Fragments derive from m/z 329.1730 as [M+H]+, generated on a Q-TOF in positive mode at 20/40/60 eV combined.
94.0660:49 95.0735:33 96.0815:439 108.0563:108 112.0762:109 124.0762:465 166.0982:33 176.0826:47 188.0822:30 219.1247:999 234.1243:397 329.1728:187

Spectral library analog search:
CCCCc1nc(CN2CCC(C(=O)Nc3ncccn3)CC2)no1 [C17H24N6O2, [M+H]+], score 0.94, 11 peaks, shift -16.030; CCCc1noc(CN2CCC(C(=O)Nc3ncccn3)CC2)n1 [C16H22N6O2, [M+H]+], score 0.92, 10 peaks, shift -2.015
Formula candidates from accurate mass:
C10H26Cl2N8 (-0.1 ppm), C13H29FN2O2S2 (+0.8 ppm), C15H24F4O3 (-1.3 ppm), C16H20N6O2 (+2.9 ppm); 44 CHNOPSFCl formulas within 10 ppm
What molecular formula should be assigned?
C16H20N6O2
What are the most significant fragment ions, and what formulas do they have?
219.1247 C11H15N4O+; 124.0762 C7H10NO+; 96.0815 C6H10N+
Which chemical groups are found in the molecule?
amide, tertiary amine, piperidine, pyrimidine
Top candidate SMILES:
O=C(Nc1ncccn1)C1CCN(Cc2noc(C3CC3)n2)CC1
